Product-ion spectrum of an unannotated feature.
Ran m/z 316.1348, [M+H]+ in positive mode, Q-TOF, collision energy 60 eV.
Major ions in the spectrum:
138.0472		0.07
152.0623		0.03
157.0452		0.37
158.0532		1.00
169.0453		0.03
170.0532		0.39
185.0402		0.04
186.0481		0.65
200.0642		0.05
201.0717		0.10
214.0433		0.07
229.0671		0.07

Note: [M+H]+ assumed; M = 316.1348 - 1.0073 = 315.1275 Da.
Even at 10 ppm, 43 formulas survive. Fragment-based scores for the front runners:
C18H18FNO3 +1.4 ppm, 100%
C11H15F2N7O2 +6.3 ppm, 80%
C16H15F2N5 -6.4 ppm, 66%
Best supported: C18H18FNO3, mass error +1.4 ppm, RDBE 10.
MS2 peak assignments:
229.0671 C14H10FO2+, loss of morpholine (C4H9NO)
214.0433 C13H7FO2+, loss of C5H12NO
201.0717 C13H10FO+, loss of C5H9NO2
186.0481 C12H7FO+, loss of C6H12NO2
170.0532 C12H7F+, loss of C6H12NO3
158.0532 C11H7F+, loss of C7H12NO3
157.0452 C11H6F+, loss of C7H13NO3
Assigned: 4-{3-fluoro-4'-methoxy-[1,1'-biphenyl]-4-carbonyl}morpholine / C18H18FNO3 / COc1ccc(-c2ccc(C(=O)N3CCOCC3)c(F)c2)cc1
